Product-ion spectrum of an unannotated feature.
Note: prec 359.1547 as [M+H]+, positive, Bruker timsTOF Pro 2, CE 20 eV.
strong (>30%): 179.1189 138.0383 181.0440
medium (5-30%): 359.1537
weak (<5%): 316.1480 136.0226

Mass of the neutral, [M+H]+ basis: 359.1547 - 1.0073 = 358.1474 Da
Mass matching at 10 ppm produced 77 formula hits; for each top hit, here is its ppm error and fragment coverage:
C15H23FN4O3S -0.2 ppm, 100%
C16H27N2O3PS -1.6 ppm, 100%
C18H22N4O2S +3.0 ppm, 100%
Fragment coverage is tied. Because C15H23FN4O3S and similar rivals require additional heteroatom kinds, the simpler C18H22N4O2S is chosen (+3.0 ppm; RDBE 10).
The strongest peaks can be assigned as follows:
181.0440 C8H9N2OS+, loss of C10H14N2O
179.1189 C10H15N2O+, loss of C8H8N2OS
138.0383 C7H8NS+, loss of C11H15N3O2
Fragmentation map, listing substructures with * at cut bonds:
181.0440 *C(=O)NC(c1nccs1)C1CC1
179.1189 *N1CCN(c2cccc(O)c2)CC1
138.0383 *C(c1nccs1)C1CC1
Formula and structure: C18H22N4O2S; O=C(NC(c1nccs1)C1CC1)N1CCN(c2cccc(O)c2)CC1
